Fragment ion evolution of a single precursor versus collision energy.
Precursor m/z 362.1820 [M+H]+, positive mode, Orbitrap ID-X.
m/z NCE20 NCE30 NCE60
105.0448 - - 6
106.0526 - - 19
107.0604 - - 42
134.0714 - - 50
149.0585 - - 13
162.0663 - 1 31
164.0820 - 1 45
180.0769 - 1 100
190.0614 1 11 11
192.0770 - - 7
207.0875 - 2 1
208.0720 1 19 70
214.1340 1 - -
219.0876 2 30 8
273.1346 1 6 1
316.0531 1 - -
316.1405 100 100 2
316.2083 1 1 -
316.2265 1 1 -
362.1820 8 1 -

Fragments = 316.1405 C15H18N5O3+; 219.0876 C10H11N4O2+; 190.0614 C9H8N3O2+; 164.0820 C8H10N3O+; 162.0663 C8H8N3O+; 149.0585 C7H7N3O+; 134.0714 C7H8N3+; 107.0604 C6H7N2+
Formula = C17H23N5O4
Smiles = CCOC(=O)NC1CCN(C(=O)c2cc(C)nc3c2c(=O)[nH]n3C)CC1
